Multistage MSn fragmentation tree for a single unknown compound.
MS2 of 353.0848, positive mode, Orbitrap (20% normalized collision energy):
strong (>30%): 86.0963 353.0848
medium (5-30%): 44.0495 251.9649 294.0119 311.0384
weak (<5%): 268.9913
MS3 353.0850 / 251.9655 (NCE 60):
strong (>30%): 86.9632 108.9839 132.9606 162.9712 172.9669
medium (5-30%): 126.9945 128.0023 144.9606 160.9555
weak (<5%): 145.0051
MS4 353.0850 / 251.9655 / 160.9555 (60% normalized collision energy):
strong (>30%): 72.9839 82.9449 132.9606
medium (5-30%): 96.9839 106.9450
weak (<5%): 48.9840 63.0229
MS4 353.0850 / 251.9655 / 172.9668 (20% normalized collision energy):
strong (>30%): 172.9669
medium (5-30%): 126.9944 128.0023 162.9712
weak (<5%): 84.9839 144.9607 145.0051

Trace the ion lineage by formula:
C14H23Cl2N2O2S+, minus C6H15N gives C8H8Cl2NO2S+
- Ion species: [M+H]+
- Chemical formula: C14H22Cl2N2O2S
- Deduced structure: CC(C)NCCN(C(C)C)S(=O)(=O)c1ccc(Cl)cc1Cl
